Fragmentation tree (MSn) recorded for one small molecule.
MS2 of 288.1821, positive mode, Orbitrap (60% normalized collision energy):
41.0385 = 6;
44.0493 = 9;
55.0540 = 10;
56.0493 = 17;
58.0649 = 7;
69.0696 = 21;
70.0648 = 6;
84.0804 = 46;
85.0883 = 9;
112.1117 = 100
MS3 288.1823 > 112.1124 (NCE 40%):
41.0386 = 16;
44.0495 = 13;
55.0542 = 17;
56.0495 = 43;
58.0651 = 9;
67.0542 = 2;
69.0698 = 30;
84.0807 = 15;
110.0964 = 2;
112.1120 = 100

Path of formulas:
C15H22N5O+ -(C8H8N4O)-> C7H14N+
Question: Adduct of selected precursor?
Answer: [M+H]+
Question: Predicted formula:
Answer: C15H21N5O
Question: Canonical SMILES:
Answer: OCc1cccc(-c2cn(CCN3CCCCC3)nn2)n1
